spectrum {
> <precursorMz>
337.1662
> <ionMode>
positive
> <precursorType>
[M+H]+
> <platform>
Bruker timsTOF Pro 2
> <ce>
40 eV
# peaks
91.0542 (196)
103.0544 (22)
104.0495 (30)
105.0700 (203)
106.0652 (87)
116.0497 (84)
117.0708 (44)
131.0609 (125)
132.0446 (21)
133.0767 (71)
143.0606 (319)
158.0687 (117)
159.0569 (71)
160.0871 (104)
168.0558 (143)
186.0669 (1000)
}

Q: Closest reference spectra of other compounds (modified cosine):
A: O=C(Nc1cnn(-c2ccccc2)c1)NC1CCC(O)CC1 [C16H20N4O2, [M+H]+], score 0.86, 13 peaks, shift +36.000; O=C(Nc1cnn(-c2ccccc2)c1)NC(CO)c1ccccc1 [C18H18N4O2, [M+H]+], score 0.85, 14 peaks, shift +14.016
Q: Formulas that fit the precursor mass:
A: C19H20N4O2 (+0.9 ppm), C14H20F4N4O (+4.8 ppm), C11H25ClN8S (-6.6 ppm), C19H25FO2S (+8.9 ppm); 44 CHNOPSFCl formulas within 10 ppm
Q: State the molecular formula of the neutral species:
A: C19H20N4O2
Q: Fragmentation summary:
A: 186.0669 C10H8N3O+, 168.0558 C10H6N3+, 143.0606 C9H7N2+, 105.0700 C8H9+, 91.0542 C7H7+
Q: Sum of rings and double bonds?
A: 12
Q: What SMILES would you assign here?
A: O=C(Nc1cnn(-c2ccccc2)c1)NC(CCO)c1ccccc1
